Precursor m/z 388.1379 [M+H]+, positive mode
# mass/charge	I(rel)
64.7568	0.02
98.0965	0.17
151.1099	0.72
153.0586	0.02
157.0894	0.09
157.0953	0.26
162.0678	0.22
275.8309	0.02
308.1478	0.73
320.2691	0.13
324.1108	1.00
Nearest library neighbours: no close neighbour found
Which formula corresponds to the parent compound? C21H22FNO3S
Output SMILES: Cc1c(CS(C)(=O)=O)cccc1NCc1ccc(-c2cccc(F)c2C)o1
MS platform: Bruker timsTOF Pro 2
CE: stepped 20/40/60 eV
Collision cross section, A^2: 202.5
